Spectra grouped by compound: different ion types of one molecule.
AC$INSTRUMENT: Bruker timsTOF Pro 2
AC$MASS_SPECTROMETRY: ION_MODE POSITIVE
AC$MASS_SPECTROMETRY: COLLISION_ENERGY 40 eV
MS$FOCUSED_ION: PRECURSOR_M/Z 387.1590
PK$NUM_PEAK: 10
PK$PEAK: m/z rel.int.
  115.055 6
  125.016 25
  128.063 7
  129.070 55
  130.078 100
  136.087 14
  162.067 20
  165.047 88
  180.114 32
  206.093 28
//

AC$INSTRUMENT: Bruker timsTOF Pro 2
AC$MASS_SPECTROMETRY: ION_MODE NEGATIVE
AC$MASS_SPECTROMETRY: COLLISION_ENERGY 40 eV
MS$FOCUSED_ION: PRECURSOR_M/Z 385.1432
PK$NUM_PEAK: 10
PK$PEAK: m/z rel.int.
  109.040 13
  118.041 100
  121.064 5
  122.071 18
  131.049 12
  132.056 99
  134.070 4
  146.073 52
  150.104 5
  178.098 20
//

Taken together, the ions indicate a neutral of 386.1517 from 387.1590 as [M+H]+, 386.1505 from 385.1432 as [M-H]-.
1. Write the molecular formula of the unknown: C20H23ClN4O2
2. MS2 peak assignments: from the [M+H]+ precursor, 206.093 C10H12N3O2+, 180.114 C9H14N3O+, 165.047 C10H10Cl+, 130.078 C10H10+, 129.070 C10H9+
3. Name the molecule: 3-[(4-chlorophenyl)(cyclopropyl)methyl]-1-[2-(morpholin-4-yl)pyridin-3-yl]urea
4. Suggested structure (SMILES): O=C(Nc1cccnc1N1CCOCC1)NC(c1ccc(Cl)cc1)C1CC1
